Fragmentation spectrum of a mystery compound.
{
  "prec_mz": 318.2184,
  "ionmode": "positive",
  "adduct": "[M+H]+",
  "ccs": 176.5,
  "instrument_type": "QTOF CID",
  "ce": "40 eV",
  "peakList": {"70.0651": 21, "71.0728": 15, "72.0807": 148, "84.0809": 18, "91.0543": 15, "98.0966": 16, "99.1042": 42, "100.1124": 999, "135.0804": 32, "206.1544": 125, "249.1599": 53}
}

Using [M+H]+, the arithmetic 318.2184 - 1.0073 gives 317.2111 Da for M.
Within 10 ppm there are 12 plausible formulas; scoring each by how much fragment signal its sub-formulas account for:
C11H27N9S +0.3 ppm, 100%
C18H27N3O2 +2.5 ppm, 100%
C13H28ClN7 +5.2 ppm, 99%
C11H24FN9O +7.4 ppm, 100%
C13H25F2N7 -8.9 ppm, 96%
Both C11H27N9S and C18H27N3O2 rationalize the MS/MS pattern to the same extent, and the correct formula is C18H27N3O2 (+2.5 ppm, RDBE 7).
Given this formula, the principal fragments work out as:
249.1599 C14H21N2O2+, loss of C4H7N
206.1544 C13H20NO+, loss of C5H8N2O
100.1124 C6H14N+, loss of C12H14N2O2
99.1042 C6H13N+, loss of C12H15N2O2
72.0807 C4H10N+, loss of C14H18N2O2
Fragment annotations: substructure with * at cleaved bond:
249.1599 *C(=O)NCc1ccccc1OCCN(CC)CC
206.1544 *Cc1ccccc1OCCN(CC)CC
100.1124 *CCN(CC)CC
99.1042 *CCN(CC)CC
Result: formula C18H27N3O2, SMILES C=C1CN(C(=O)NCc2ccccc2OCCN(CC)CC)C1
